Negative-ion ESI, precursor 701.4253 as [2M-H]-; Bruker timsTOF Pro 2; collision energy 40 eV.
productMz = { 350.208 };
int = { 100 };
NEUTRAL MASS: 351.2158
FORMULA: C18H29N3O4
RDBE: 6
